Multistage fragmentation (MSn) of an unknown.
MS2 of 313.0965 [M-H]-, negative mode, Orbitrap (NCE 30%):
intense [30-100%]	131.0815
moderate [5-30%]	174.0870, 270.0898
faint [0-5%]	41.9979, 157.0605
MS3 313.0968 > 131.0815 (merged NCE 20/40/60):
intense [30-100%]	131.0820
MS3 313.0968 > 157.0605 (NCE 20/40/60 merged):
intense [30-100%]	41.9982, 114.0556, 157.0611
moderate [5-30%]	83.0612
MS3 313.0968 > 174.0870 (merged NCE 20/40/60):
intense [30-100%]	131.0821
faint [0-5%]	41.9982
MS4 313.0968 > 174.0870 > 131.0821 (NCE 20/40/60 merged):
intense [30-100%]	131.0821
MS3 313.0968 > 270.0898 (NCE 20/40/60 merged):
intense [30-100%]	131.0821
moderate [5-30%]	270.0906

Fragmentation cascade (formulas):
C12H17N4O4S- -(CHNO)-> C11H16N3O3S-
formula: C12H18N4O4S
smiles: O=C(N)NCCCC(NC(=O)Cc1csc(C)n1)C(=O)O
